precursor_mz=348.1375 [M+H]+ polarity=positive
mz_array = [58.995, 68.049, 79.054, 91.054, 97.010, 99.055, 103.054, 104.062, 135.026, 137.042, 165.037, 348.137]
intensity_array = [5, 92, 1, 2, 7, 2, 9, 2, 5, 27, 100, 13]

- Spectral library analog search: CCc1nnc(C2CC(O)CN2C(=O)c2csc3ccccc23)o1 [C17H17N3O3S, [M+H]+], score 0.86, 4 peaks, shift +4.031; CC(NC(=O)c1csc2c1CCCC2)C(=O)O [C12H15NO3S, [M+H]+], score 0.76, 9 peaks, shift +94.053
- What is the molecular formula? C17H21N3O3S
- Assign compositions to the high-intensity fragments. 165.037 C9H9OS+; 137.042 C8H9S+; 135.026 C8H7S+; 97.010 C5H5S+; 68.049 C4H6N+
- Which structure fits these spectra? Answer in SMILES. CCc1nnc(C2CC(O)CN2C(=O)c2csc3c2CCCC3)o1
- Instrument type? Orbitrap ID-X
- Collision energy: merged NCE 15/20/60
